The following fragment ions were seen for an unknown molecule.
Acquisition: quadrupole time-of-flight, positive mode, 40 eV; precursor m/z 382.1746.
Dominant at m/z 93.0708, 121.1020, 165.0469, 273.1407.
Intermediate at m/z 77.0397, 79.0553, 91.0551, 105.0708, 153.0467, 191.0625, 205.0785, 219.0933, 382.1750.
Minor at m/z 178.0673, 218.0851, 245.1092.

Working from [M+H]+: M = 382.1746 - 1.0073 = 381.1673 Da.
Formula: C19H22F3N3O2, +2.4 ppm, RDBE 9 (one of 80 candidates at 10 ppm).
Going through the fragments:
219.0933 C12H12FN2O+, loss of C7H11F2NO
218.0851 C12H11FN2O+, loss of C7H12F2NO
77.0397 C3H6FO+, loss of C16H17F2N3O
Assigned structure CC(F)(F)C(=O)NC1C2CCCN(c3nc4c(F)cccc4o3)C2C1(C)C; molecular formula C19H22F3N3O2.
